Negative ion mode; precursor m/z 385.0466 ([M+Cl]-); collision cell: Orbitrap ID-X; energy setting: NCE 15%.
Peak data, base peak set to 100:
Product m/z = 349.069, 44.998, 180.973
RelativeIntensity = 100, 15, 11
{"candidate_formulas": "C13H19FN2O4S2 (+0.5 ppm), C15H18Cl2F2N2O (+2.2 ppm), C14H15FN6S2 (-3.3 ppm); 63 CHNOPSFCl formulas within 5 ppm", "formula": "C13H19FN2O4S2", "fragments": "349.069 C13H18FN2O4S2-", "neutral_losses": "ClH (hydrogen chloride) to 349.069", "groups": "sulfonamide; benzene ring; piperidine; aryl fluoride", "smiles": "Cc1ccc(S(=O)(=O)N2CCCC(NS(C)(=O)=O)C2)cc1F"}
